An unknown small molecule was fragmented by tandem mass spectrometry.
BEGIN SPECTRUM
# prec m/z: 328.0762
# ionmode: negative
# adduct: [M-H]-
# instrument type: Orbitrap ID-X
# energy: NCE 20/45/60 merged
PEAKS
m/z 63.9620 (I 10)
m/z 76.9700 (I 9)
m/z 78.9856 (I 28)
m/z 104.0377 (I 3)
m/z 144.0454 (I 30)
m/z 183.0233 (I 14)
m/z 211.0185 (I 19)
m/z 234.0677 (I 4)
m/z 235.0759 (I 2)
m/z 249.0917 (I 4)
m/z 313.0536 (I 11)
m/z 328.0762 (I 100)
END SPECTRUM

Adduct [M-H]- -> M = 328.0762 + 1.0073 = 329.0835 Da
Exam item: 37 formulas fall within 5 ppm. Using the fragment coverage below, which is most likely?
C16H15N3O3S +0.2 ppm, 100%
C8H17ClFN7O2S -0.7 ppm, 100%
C9H21ClN5O2PS -2.2 ppm, 100%
C13H16FN3O4S -3.3 ppm, 100%
C9H12FN9O2S +4.9 ppm, 97%
Parsimony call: C16H15N3O3S (+0.2 ppm, RDBE 11) beats C13H16FN3O4S, which covers the fragments equally but needs more heteroatom kinds.
Key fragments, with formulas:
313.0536 C15H11N3O3S-, loss of a methyl radical (CH3)
249.0917 C15H11N3O-, loss of CH3O2S
234.0677 C14H8N3O-, loss of C2H6O2S
144.0454 C9H6NO-, loss of C7H8N2O2S
78.9856 CH3O2S-, loss of C15H11N3O
76.9700 CHO2S-, loss of C15H13N3O
63.9620 O2S-, loss of C16H14N3O
Possible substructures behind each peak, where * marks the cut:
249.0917 *Nc1ccc(-n2nc(C)c3ccccc3c2=O)cc1
234.0677 *Nc1ccc(-n2nc(*)c3ccccc3c2=O)cc1
78.9856 *S(C)(=O)=O
76.9700 *S(C)(=O)=O
Answer: N-[4-(4-methyl-1-oxophthalazin-2(1H)-yl)phenyl]methanesulfonamide; C16H15N3O3S; O=S(C)(=O)Nc1ccc(-n2nc(C)c3ccccc3c2=O)cc1
